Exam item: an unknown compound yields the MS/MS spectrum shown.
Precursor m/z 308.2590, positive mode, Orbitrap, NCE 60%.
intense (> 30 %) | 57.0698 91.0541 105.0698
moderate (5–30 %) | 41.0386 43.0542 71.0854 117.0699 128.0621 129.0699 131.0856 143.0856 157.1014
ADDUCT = [M+H]+
FORMULA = C19H33NO2
CLASS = Organic nitrogen compounds > Organonitrogen compounds > Amines
SMILES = c1cc(CCC(N)(CO)CO)ccc1CCCCCCCC
NAME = Fingolimod
